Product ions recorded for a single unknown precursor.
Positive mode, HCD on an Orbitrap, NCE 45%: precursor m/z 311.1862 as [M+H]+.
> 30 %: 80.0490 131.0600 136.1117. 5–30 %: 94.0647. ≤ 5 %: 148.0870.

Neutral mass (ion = [M+H]+): 311.1862 - 1.0073 = 310.1789 Da.
5 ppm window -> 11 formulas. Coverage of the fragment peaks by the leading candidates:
C8H20F2N10O -0.1 ppm, 71%
C18H22N4O -1.4 ppm, 100%
C13H22F4N4 +2.8 ppm, 71%
C11H19FN10 +3.6 ppm, 100%
Tied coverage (C18H22N4O / C11H19FN10). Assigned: C18H22N4O | -1.4 ppm | RDBE 10
Annotated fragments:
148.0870 C8H10N3+, loss of C10H13NO
136.1117 C9H14N+, loss of C9H9N3O
131.0600 C8H7N2+, loss of C10H16N2O
94.0647 C6H8N+, loss of C12H15N3O
80.0490 C5H6N+, loss of C13H17N3O
Fragment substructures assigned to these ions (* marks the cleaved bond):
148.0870 *NCc1nc2ccccc2[nH]1
136.1117 *C(CC(C)C)n1cccc1
131.0600 *Cc1nc2ccccc2[nH]1
94.0647 *CC(*)n1cccc1
Top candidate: N-(1H-benzimidazol-2-ylmethyl)-4-methyl-2-(1H-pyrrol-1-yl)pentanamide, C18H22N4O, SMILES CC(C)CC(C(=O)NCc1nc2ccccc2[nH]1)n1cccc1
